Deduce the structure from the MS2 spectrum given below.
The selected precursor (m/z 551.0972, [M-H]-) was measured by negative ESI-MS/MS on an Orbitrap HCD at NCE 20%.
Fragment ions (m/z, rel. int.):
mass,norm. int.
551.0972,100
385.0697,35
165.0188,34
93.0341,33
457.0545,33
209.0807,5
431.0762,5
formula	C31H20O10
class	Flavonoids / Biflavonoids and polyflavonoids
smiles	COc1cc(O)c2c(=O)c(-c3c(O)cc(O)c4c(=O)cc(-c5ccc(O)cc5)oc34)c(-c3ccc(O)cc3)oc2c1
